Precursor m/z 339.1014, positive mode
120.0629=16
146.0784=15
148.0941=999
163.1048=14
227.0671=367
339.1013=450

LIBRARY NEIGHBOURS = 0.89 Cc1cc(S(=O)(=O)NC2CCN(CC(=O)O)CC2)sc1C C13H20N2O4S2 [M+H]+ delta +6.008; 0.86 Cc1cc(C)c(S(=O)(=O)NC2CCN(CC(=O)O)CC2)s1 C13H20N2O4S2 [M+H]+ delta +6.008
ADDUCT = [M+H]+
NEUTRAL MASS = 338.0934
FORMULA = C13H20F2N2O2S2
SMILES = Cc1cc(S(=O)(=O)NC2CCN(CC(F)F)CC2)sc1C
INSTRUMENT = Bruker timsTOF Pro 2
COLLISION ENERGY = 20 eV
CCS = 174.2
